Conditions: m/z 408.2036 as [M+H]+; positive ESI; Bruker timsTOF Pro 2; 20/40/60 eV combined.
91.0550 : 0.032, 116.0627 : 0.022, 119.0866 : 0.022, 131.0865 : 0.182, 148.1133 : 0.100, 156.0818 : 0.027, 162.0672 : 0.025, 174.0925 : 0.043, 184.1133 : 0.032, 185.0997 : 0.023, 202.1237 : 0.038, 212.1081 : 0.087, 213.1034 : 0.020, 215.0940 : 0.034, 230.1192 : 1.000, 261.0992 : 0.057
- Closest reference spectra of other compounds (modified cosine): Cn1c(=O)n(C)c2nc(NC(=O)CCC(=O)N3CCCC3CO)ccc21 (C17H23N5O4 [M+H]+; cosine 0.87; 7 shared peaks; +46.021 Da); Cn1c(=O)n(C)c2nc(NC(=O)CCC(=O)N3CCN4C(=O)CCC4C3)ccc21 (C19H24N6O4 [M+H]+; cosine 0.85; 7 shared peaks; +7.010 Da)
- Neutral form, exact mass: 407.1957
- Which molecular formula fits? C22H25N5O3
- Can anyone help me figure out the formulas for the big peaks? 261.0992 C12H13N4O3+; 230.1192 C14H16NO2+; 212.1081 C14H14NO+; 148.1133 C10H14N+; 131.0865 C10H11+
- Diagnostic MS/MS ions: 91.0550 = benzyl/tropylium
- Structure, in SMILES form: Cc1cccc2c1CN(C(=O)CCC(=O)Nc1ccc3c(n1)n(C)c(=O)n3C)CC2
